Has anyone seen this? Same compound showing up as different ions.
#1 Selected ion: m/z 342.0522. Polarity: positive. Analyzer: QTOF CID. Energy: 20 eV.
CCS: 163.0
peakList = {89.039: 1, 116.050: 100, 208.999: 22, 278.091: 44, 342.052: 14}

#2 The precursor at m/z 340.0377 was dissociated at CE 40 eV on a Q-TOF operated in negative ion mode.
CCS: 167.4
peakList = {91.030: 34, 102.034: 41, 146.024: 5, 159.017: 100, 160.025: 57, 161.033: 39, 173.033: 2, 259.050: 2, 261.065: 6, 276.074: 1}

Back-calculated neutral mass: 341.0449 from 342.0522 as [M+H]+; 341.0450 from 340.0377 as [M-H]-.
- Provide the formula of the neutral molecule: C14H10F3N3O2S
- Assigned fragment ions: from the [M+H]+ precursor, 208.999 C6H4F3N2OS+; 116.050 C8H6N+
- Top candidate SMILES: N#Cc1ccc(CS(=O)(=O)Nc2cccc(C(F)(F)F)n2)cc1
